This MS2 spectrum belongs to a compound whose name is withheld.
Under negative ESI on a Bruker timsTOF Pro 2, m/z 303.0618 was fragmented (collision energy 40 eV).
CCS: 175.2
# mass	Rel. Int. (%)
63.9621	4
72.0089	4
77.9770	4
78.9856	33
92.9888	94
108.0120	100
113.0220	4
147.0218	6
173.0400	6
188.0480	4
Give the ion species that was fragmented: [M-H]-
Q: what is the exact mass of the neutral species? 304.0693
What's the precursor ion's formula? C12H13F2N2O3S-
What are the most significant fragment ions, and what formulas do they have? 113.0220 C6H3F2-; 108.0120 C2H6NO2S-; 92.9888 CH3NO2S-; 78.9856 CH3O2S-; 63.9621 O2S-
Interpret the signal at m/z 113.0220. C6H3F2-
Which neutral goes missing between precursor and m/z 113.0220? C6H10N2O3S
What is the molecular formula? C12H14F2N2O3S
Number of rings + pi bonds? 6
Which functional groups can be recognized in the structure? amide; sulfonamide; benzene ring; aryl fluoride
Give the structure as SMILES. CNS(=O)(=O)CC(=O)NC1CC1c1cccc(F)c1F
